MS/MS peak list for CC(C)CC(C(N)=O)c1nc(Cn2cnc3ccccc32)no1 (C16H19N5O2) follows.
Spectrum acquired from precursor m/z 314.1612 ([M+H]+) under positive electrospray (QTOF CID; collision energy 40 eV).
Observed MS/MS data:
Ion m/z:
314.163; 297.136; 227.093; 199.063; 174.067; 173.083; 158.072; 131.061
intensity:
13; 10; 70; 11; 12; 12; 22; 100
